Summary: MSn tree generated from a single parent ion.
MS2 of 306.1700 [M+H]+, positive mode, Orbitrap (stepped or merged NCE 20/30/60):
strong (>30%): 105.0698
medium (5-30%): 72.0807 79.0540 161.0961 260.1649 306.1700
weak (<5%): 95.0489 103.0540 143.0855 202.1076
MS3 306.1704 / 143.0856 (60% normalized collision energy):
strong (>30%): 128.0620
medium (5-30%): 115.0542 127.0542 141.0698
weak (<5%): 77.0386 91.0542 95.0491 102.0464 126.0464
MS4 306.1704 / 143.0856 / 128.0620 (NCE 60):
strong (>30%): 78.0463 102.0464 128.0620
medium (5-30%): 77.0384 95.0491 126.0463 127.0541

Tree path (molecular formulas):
C17H24NO4+, minus C6H13NO4 gives C11H11+, minus CH3 gives C10H8+
Question: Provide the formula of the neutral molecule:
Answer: C17H23NO4
Question: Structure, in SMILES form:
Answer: CCCN(Cc1ccc(C)cc1)C(=O)C1CCC(C(=O)O)O1
